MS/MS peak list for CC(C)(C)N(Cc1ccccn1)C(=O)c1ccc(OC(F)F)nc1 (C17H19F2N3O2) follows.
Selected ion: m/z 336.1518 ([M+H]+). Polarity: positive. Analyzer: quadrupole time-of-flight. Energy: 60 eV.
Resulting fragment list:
# Intense
122.024 [C6H4NO2+]
# Moderate
94.029,92.050 [C6H6N+],172.022 [C7H4F2NO2+]
# Faint
124.019 [C6H3FNO+]
Collision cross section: 178.1
